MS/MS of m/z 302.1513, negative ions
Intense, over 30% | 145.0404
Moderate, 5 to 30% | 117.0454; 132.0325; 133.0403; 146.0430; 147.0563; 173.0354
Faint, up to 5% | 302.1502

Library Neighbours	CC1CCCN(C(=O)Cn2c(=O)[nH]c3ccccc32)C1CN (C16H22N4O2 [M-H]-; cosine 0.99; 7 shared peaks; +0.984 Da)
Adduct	[M-H]-
Formula	C16H21N3O3
Fragments	173.0354 C9H5N2O2-, 147.0563 C8H7N2O-, 145.0404 C8H5N2O-, 133.0403 C7H5N2O-, 132.0325 C7H4N2O-, 117.0454 C7H5N2-
Smiles	O=C(Cn1c(=O)[nH]c2ccccc21)NC1CCC(CO)CC1
Instrument	Bruker timsTOF Pro 2
Collision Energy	40 eV
Ccs	174.1
